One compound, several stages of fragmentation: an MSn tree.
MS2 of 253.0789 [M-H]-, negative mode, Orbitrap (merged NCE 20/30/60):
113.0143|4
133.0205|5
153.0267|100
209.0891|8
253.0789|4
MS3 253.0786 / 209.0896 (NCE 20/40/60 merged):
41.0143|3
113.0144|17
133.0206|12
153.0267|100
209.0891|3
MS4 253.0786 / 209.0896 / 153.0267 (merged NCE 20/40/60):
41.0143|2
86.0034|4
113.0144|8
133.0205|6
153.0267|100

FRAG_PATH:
C12H11F2N2O2-, minus CO2 gives C11H11F2N2-, minus C4H8 gives C7H3F2N2-
Formula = C12H12F2N2O2
Smiles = CC(C)C(C(=O)O)n1cnc2cc(F)c(F)cc21
